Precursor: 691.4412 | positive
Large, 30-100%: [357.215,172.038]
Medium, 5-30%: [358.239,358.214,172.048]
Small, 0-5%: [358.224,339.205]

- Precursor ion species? [2M+Na]+
- What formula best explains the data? C19H30N2O3
- Peak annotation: 357.215 C19H30N2NaO3+, 172.038 C10H6NO2+
- Annotated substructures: amide, alcohol, pyridine
- Can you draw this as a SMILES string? c1(C)cc(C)c(C(=O)NCC2(O)CCC(C(C)(C)C)CC2)c(=O)[nH]1
- Instrument: Bruker timsTOF Pro 2
- Collision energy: 60 eV
- CCS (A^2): 274.4
